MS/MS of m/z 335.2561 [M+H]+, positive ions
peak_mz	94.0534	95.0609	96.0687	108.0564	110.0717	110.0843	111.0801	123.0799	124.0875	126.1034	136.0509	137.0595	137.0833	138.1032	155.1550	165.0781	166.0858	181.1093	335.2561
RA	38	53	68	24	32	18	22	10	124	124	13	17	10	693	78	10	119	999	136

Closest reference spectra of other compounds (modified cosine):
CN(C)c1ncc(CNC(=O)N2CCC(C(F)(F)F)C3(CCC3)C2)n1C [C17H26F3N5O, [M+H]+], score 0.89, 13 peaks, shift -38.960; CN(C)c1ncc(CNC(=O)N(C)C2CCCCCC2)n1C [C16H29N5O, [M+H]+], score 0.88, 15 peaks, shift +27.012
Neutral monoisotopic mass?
334.2481
Neutral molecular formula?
C17H30N6O
Notes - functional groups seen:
tertiary amine; urea; imidazole
Structure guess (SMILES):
CC1CN(C(=O)NCc2cnc(N(C)C)n2C)CCN(C2CC2)C1
MS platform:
Bruker timsTOF Pro 2
Which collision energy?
20/40/60 eV combined
Collision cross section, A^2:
184.4
